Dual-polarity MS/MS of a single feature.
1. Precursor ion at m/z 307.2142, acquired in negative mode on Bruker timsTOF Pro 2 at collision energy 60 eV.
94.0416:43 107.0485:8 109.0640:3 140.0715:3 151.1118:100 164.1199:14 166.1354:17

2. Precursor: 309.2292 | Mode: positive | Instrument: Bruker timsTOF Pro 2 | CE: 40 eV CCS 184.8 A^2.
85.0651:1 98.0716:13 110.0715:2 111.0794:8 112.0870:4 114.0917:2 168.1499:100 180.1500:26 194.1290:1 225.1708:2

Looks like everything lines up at 308.2215 from 307.2142 as [M-H]-, 308.2219 from 309.2292 as [M+H]+ neutral.
- Deduce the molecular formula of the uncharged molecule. C16H28N4O2
- Fragment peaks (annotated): from the [M-H]- precursor, 166.1354 C9H16N3-; 164.1199 C9H14N3-; 140.0715 C7H10NO2-; 94.0416 C4H4N3-
- Proposed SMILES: Cn1nc(CC(C)(C)C)cc1NC(=O)CNC(=O)C(C)(C)C
